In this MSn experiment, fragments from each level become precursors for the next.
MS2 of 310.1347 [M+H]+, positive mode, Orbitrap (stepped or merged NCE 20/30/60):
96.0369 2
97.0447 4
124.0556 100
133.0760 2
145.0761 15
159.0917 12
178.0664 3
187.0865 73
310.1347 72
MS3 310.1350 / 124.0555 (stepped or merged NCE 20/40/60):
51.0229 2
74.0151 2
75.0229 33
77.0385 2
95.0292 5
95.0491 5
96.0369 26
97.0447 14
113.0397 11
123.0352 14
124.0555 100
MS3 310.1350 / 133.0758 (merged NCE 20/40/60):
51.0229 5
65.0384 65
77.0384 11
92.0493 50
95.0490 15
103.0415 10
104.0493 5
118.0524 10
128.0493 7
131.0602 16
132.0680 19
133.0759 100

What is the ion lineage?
C18H17FN3O+, minus C11H10N2O gives C7H7FN+
C18H17FN3O+, minus C10H8FNO gives C8H9N2+
Question: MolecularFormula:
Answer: C18H16FN3O
Question: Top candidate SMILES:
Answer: n1c(C2CC(=O)N(c3ccc(F)cc3)C2)n(C)c2ccccc12
